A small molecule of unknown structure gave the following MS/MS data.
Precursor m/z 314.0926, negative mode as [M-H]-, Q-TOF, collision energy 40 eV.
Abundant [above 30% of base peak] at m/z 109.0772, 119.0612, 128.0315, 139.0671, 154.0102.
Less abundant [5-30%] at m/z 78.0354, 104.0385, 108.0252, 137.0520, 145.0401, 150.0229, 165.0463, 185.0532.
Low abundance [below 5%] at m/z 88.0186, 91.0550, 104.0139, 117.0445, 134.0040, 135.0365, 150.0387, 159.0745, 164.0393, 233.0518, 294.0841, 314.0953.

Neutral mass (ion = [M-H]-): 314.0926 + 1.0073 = 315.0999 Da.
Of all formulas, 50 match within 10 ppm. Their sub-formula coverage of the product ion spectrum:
C14H13F4N3O +1.3 ppm, 100%
C9H11F2N9O2 -1.6 ppm, 100%
C12H10FN9O +2.0 ppm, 100%
C10H15FN7O2P -3.2 ppm, 99%
No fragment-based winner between C14H13F4N3O and C9H11F2N9O2; C14H13F4N3O is assigned (+1.3 ppm, RDBE 8).
The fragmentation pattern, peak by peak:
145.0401 C8H5N2O-, loss of C6H7F4N
139.0671 C7H8FN2-, loss of C7H4F3NO
128.0315 C6H4F2N-, loss of C8H8F2N2O
119.0612 C7H7N2-, loss of C7H5F4NO
109.0772 C6H9N2-, loss of C8H3F4NO
104.0385 C6H4N2-, loss of C8H8F4NO
78.0354 C5H4N-, loss of C9H8F4N2O
Substructure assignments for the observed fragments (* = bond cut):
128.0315 *Nc1ccc(F)c(F)c1
109.0772 *Cc1c(C)nn(*)c1C
Record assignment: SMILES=Cc1nn(C(F)F)c(C)c1CC(=O)Nc1ccc(F)c(F)c1; formula=C14H13F4N3O
